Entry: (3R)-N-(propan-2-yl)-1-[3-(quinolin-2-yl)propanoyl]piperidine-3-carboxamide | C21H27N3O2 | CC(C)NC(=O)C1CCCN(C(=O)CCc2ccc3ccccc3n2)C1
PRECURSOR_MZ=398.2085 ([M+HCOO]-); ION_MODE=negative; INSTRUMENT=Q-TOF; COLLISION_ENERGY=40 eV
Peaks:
119.068	4
165.067	7
169.135	100
244.076	3
311.113	11
328.144	16
Ion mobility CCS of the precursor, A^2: 200.5
